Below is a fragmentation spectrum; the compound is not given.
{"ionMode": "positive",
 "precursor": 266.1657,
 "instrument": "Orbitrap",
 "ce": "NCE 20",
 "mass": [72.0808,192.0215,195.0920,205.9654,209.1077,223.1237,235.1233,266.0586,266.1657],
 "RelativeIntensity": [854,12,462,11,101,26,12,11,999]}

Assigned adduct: [M+H]+. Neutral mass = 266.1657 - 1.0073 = 265.1584 Da.
Exam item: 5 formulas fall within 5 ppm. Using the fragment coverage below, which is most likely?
C17H19N3 +2.0 ppm, 98%
C7H17F2N9 +3.5 ppm, 97%
C9H23N5O2S +4.4 ppm, 59%
Fragment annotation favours C17H19N3, with a +2.0 ppm error and RDBE of 10.
Sub-formulas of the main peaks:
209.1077 C14H13N2+, loss of C3H7N
195.0920 C13H11N2+, loss of C4H9N
72.0808 C4H10N+, loss of C13H10N2
Here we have mirtazapine, C17H19N3, whose SMILES is CN1CCN2c3ncccc3Cc3ccccc3C2C1.
